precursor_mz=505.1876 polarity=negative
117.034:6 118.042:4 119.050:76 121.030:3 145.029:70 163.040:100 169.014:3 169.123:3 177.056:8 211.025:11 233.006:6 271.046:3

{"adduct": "[M-H]-", "formula": "C29H30O8", "fragments": "177.056 C10H9O3-, 163.040 C9H7O3-, 145.029 C9H5O2-, 119.050 C8H7O-, 118.042 C8H6O-, 117.034 C8H5O-", "class": "Furanoid lignans / Tetrahydrofuran lignans", "np_class": "Shikimates and Phenylpropanoids; Lignans; Furanoid lignans", "smiles": "O(CC1C(Cc2ccc(O)c(OC)c2)COC1c1ccc(O)c(OC)c1)C(=O)C=Cc1ccc(O)cc1", "name": "Lariciresinol p-coumarate", "instrument": "Orbitrap ID-X", "collision_energy": "45% (normalized)"}
